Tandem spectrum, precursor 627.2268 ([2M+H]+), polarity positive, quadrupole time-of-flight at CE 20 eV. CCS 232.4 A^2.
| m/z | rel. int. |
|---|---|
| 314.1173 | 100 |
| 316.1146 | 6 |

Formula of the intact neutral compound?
C13H19N3O4S
